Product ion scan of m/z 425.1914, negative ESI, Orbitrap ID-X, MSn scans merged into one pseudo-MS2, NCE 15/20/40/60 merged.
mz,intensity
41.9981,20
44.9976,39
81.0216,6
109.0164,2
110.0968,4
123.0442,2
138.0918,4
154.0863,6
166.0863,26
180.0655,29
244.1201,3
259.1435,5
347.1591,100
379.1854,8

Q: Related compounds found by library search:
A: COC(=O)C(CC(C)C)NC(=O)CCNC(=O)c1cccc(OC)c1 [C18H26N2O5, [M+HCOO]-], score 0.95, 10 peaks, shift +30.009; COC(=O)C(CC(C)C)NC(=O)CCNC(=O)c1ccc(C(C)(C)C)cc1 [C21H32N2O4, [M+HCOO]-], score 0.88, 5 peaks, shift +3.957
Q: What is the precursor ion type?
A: [M+HCOO]-
Q: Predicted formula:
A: C19H28N2O6
Q: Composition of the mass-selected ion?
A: C20H29N2O8-
Q: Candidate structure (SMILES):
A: COC(=O)C(CC(C)C)NC(=O)CCNC(=O)c1ccc(OC)c(OC)c1
